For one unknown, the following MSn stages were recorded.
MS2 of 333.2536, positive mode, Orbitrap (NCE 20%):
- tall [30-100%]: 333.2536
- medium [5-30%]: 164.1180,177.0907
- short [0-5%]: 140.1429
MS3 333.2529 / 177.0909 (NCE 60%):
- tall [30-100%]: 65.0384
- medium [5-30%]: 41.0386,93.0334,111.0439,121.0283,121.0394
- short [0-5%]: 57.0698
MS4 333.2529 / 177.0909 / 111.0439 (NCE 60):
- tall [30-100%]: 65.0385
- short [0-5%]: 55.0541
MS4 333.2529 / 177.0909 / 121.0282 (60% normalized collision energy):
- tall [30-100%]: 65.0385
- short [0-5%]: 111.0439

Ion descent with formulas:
C20H33N2O2+, minus C9H20N2 gives C11H13O2+, minus C4H8 gives C7H5O2+
Adduct	[M+H]+
Formula	C20H32N2O2
Smiles	CCCCOc1ccc(C(=O)NCC2CCN(C(C)C)CC2)cc1
